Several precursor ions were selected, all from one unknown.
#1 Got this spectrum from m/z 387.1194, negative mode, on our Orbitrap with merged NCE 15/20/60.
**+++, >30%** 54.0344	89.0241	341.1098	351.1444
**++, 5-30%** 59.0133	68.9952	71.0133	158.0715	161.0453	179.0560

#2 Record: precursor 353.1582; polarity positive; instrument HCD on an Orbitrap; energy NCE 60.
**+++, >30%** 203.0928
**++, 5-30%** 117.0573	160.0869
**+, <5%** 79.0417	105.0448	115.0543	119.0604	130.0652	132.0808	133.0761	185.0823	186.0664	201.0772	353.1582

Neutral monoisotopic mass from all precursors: 352.1500 from 387.1194 as [M+Cl]-, 352.1509 from 353.1582 as [M+H]+.
1. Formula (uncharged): C17H19F3N4O
2. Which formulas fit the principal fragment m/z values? from the [M+Cl]- precursor, 161.0453 C7H6F3N-; 158.0715 C9H8N3-; 68.9952 CF3-
3. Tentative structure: C1CCC(NC(=O)c2cc(-c3cccnc3)nn2C)(C(F)(F)F)CC1
